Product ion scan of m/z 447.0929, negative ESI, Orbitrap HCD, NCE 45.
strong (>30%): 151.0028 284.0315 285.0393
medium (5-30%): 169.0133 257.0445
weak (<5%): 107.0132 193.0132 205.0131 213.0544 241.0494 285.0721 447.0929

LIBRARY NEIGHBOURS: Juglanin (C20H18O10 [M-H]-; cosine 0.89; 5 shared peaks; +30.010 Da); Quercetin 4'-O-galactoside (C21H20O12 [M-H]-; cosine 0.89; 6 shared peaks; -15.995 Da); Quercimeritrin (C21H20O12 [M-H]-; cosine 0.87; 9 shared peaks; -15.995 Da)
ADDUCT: [M-H]-
FORMULA: C21H20O11
NEUTRAL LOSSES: C6H10O5 (an anhydrohexose) to 285.0393
DIAGNOSTIC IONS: 151.0028 = flavonoid A-ring RDA ion (1,3A-)
CLASS: Flavonoids / Flavonoid glycosides
NP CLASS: Shikimates and Phenylpropanoids / Flavonoids
SMILES: O=c1c(O)c(-c2ccc(O)cc2)oc2cc(OC3OC(CO)C(O)C(O)C3O)cc(O)c12
REPORTED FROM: Sedum sarmentosum, Maclura pomifera, Maclura cochinchinensis, among others
